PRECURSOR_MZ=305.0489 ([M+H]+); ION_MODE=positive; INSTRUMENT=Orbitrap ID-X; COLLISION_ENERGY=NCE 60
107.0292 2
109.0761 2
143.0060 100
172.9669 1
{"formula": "C15H10ClFN2O2", "smiles": "O=c1ccc(-c2ccco2)nn1Cc1c(F)cccc1Cl"}
